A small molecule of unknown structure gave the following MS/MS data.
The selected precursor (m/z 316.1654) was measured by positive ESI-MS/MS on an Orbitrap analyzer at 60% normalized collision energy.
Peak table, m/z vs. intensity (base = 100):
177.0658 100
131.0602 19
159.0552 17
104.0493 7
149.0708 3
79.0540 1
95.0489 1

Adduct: [M+H]+
Formula: C17H21N3O3
Smiles: CCOC(=O)C1CCN(C(=O)c2cn3cc(C)ccc3n2)CC1
